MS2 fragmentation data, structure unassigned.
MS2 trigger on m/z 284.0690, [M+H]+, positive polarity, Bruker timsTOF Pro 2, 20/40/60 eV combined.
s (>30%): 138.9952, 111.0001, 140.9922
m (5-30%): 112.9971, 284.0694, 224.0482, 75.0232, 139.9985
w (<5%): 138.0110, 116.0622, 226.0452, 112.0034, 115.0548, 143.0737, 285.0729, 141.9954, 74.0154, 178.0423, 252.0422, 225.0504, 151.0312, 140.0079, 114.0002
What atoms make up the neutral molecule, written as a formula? C13H14ClNO4
Enter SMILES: COC(=O)C1(NC(=O)c2ccc(Cl)cc2)CCOC1
